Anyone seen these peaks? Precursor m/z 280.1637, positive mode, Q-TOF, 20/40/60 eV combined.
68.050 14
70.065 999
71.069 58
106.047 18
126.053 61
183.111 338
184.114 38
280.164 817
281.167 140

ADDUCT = [M+H]+
CANDIDATE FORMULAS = C12H20F3N3O (+2.1 ppm), C10H17N9O (+2.9 ppm), C8H22N7O2P (-3.0 ppm), C9H22ClN7O (-3.6 ppm), C15H19F2N3 (+6.2 ppm); 10 CHNOPSFCl formulas within 10 ppm
FORMULA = C12H20F3N3O
SMILES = CC1CN(C(=O)C2CCCN2)CCN1CC(F)(F)F
